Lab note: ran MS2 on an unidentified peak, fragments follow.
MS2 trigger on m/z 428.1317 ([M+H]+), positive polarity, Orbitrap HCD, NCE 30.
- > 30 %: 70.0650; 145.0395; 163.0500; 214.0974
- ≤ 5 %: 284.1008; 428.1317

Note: [M+H]+ assumed; M = 428.1317 - 1.0073 = 427.1244 Da.
formula_candidates=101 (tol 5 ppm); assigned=C21H16F3N5O2; error=-2.8 ppm; rdbe=15
Interpreting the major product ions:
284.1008 C13H13F3N3O+, loss of C8H4N2O
214.0974 C12H12N3O+, loss of C9H5F3N2O
145.0395 C8H5N2O+, loss of C13H12F3N3O
70.0650 C4H8N+, loss of C17H9F3N4O2; pyrrolinium (proline/pyrrolidine immonium)
Each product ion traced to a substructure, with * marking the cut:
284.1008 *N1CCCC1c1nc(-c2cccc(C(F)(F)F)c2)no1
214.0974 *C1CCCN1C(=O)c1n[nH]c2ccccc12
145.0395 *C(=O)c1n[nH]c2ccccc12
70.0650 *C1CCCN1*
Solution: 3-(2-{3-[3-(TRIFLUOROMETHYL)PHENYL]-1,2,4-OXADIAZOL-5-YL}PYRROLIDINE-1-CARBONYL)-1H-INDAZOLE (C21H16F3N5O2), SMILES O=C(c1n[nH]c2ccccc12)N1CCCC1c1nc(-c2cccc(C(F)(F)F)c2)no1.
